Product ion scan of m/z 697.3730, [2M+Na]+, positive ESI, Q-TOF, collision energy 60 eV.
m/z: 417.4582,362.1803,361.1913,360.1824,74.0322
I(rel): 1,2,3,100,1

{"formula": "C18H28ClN3O", "smiles": "CC(C)N(C)CC(=O)NC1CCN(Cc2ccc(Cl)cc2)CC1", "name": "N-{1-[(4-chlorophenyl)methyl]piperidin-4-yl}-2-[methyl(propan-2-yl)amino]acetamide"}
